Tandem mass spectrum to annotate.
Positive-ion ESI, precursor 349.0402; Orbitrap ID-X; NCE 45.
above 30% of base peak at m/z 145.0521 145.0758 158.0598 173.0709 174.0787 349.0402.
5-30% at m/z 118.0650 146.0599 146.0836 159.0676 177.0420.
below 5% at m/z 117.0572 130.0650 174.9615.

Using [M+H]+, the arithmetic 349.0402 - 1.0073 gives 348.0329 Da for M.
Elemental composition C16H13ClN2O3S (-1.8 ppm, RDBE 11), picked from 67 formulas within 5 ppm.
Reading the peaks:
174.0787 C10H10N2O+, loss of C6H4ClO2S
173.0709 C10H9N2O+, loss of C6H5ClO2S
158.0598 C10H8NO+, loss of C6H6ClNO2S
146.0836 C9H10N2+, loss of C7H4ClO3S
145.0758 C9H9N2+, loss of C7H5ClO3S
Substructures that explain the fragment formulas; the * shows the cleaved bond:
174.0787 *NCc1ccc(-c2ccoc2)nc1
173.0709 *NCc1ccc(-c2ccoc2)nc1
158.0598 *Cc1ccc(-c2ccoc2)nc1
Assigned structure O=S(=O)(NCc1ccc(-c2ccoc2)nc1)c1ccccc1Cl; molecular formula C16H13ClN2O3S.
